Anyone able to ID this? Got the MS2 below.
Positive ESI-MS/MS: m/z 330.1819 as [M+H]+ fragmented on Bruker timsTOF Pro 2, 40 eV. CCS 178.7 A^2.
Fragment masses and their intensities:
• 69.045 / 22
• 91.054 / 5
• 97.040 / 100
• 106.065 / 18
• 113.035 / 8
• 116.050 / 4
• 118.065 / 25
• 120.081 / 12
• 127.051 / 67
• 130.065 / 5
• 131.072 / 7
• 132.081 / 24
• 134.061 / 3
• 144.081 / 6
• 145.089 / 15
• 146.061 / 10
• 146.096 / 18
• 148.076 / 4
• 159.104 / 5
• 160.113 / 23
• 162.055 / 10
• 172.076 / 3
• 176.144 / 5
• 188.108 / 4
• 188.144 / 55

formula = C18H23N3O3
rdbe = 9
groups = amide, benzene ring
smiles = n1oc(COCC(=O)N2c3ccccc3CCC2CCC)nc1C
